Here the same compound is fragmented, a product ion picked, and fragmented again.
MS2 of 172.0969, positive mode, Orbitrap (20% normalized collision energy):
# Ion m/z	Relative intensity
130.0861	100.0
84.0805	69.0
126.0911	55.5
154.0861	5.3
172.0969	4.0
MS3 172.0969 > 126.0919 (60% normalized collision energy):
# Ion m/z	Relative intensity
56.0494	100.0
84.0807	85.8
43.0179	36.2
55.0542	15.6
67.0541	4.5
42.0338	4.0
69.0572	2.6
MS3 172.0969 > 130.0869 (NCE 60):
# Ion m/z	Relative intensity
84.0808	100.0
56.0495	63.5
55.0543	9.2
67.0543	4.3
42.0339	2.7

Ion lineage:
C8H14NO3+ -(CH2O2)-> C7H12NO+
C8H14NO3+ -(C2H2O)-> C6H12NO2+
{"adduct": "[M+H]+", "formula": "C8H13NO3", "class": "Carboxylic acids and derivatives", "smiles": "CC(=O)N1CCCCC1C(=O)O"}
